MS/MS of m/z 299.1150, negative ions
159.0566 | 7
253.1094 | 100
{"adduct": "[M+HCOO]-", "formula": "C14H14N4O", "fragments": "253.1094 C14H13N4O-; 159.0566 C9H7N2O-", "groups": "amide, benzene ring, indole, pyrazole", "smiles": "Cc1cc(CNC(=O)c2cc3ccccc3[nH]2)n[nH]1", "instrument": "Orbitrap ID-X", "collision_energy": "NCE 15"}
